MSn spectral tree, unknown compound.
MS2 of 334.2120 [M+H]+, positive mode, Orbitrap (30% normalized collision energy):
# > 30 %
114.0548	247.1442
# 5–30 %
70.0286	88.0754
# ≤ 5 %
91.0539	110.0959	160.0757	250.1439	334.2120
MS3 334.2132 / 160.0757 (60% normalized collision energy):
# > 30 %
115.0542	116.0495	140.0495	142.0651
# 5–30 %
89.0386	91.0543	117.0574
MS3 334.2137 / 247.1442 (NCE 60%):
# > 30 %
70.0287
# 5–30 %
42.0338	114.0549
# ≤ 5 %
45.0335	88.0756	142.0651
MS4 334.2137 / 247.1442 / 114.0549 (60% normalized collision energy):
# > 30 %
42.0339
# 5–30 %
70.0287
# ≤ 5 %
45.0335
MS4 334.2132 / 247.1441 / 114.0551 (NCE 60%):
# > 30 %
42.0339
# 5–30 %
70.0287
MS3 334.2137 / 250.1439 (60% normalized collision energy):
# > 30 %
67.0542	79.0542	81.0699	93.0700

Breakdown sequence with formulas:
C18H28N3O3+, minus C8H18N2O2 gives C10H10NO+
C18H28N3O3+, minus C4H9NO gives C14H19N2O2+, minus C9H11N gives C5H8NO2+
C18H28N3O3+, minus C4H9NO gives C14H19N2O2+, minus C9H11N gives C5H8NO2+
Formula	C18H27N3O3
Smiles	Cc1cccc(C(CNC(=O)N2CCOCC2)N2CCOCC2)c1
